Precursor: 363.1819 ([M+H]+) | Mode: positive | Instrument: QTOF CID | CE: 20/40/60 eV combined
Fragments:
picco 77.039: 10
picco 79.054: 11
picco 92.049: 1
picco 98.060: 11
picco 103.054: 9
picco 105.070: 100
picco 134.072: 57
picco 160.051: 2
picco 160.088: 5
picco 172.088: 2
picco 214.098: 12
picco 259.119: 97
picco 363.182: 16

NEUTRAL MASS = 362.1743
FORMULA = C21H22N4O2
RDBE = 13
GROUPS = amide; lactam; benzene ring; imidazole
NAME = (2R)-6-oxo-N-[1-(1-phenylethyl)-1H-1,3-benzodiazol-2-yl]piperidine-2-carboxamide
SMILES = CC(c1ccccc1)n1c(NC(=O)C2CCCC(=O)N2)nc2ccccc21
